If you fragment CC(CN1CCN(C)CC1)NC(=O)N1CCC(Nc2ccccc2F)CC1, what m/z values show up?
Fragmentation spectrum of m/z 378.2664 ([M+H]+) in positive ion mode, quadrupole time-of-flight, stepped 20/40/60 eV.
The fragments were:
high (30-100%): m/z 184.146 [C9H18N3O+]
mid (5-30%): m/z 113.072 [C5H9N2O+]	127.088 [C6H11N2O+]	167.118 [C9H15N2O+]	278.167 [C15H21FN3O+]	378.266 [C20H33FN5O+]
low (0-5%): m/z 84.081 [C5H10N+]	98.097 [C6H12N+]	195.130 [C11H16FN2+]
